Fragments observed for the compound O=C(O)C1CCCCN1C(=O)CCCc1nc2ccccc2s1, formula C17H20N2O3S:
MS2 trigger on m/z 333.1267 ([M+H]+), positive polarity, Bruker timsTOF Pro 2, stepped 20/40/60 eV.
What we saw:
Peak m/z | Relative intensity | Ion
----- | ----- | -----
84.0816 | 9 | C5H10N+
109.0114 | 5 | 
130.0873 | 3 | C6H12NO2+
148.0226 | 16 | C8H6NS+
162.0384 | 2 | C9H8NS+
176.0542 | 82 | C10H10NS+
204.0487 | 100 | C11H10NOS+
222.0589 | 2 | 
315.1172 | 6 | C17H19N2O2S+
333.1268 | 25 | C17H21N2O3S+
CCS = 175.6
